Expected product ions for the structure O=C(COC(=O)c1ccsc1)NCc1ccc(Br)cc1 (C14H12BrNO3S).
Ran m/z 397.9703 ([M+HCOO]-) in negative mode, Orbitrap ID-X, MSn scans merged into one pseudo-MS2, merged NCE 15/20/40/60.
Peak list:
strong (>30%): 44.9976 [CHO2-] 82.9956 [C4H3S-] 126.9853 [C5H3O2S-] 351.9633 [C14H11BrNO3S-]
medium (5-30%): 293.9581 78.9185 [Br-] 113.0062 [C5H5OS-] 141.0009 [C6H5O2S-]
